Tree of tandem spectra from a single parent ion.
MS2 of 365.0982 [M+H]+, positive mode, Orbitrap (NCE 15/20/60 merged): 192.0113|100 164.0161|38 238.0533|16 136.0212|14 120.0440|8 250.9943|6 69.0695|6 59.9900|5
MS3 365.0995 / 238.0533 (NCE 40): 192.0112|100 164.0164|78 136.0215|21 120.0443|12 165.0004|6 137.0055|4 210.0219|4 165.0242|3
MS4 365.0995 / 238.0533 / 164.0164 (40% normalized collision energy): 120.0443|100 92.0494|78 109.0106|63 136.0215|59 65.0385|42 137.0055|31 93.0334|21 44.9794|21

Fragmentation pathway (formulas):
C17H21N2O3S2+, minus C6H9NS gives C11H12NO3S+, minus C3H6O2 gives C8H6NOS+
Q: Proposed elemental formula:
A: C17H20N2O3S2
Q: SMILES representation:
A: CCOC(=O)c1c(-c2ccco2)csc1NC(=S)NC1CCCC1
